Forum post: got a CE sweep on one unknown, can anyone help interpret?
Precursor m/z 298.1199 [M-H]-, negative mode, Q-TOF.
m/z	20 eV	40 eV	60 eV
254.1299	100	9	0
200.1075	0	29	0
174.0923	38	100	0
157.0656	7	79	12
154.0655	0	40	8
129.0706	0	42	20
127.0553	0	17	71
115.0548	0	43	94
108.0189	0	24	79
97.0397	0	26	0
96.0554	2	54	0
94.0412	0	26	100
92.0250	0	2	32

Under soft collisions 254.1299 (C15H16N3O-) leads; under hard collisions 94.0412 (C4H4N3-) leads.
1. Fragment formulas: 254.1299 C15H16N3O-, 174.0923 C11H12NO-, 157.0656 C11H9O-, 154.0655 C11H8N-, 129.0706 C10H9-, 127.0553 C10H7-, 115.0548 C9H7-, 108.0189 C4H2N3O-
2. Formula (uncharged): C16H17N3O3
3. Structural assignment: O=C(CC1CCc2ccccc21)Nc1cnn(CC(=O)O)c1
